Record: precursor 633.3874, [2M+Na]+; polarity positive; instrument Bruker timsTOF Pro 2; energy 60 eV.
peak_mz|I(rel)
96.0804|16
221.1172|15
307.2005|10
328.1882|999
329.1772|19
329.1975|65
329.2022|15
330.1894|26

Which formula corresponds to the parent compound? C18H27NO3
Resolved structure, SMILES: COCC1CCCCN1C(=O)CC(C)c1ccccc1OC
